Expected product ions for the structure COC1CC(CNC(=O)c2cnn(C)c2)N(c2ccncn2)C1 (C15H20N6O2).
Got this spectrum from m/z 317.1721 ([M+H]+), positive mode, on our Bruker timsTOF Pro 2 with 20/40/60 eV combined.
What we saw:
109.040:687[C5H5N2O+] 120.056:57[C6H6N3+] 137.059:35 152.083:32[C7H10N3O+] 160.088:105[C9H10N3+] 192.114:119[C10H14N3O+] 285.146:28[C14H17N6O+] 317.173:999[C15H21N6O2+]
Ion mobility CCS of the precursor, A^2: 177.6
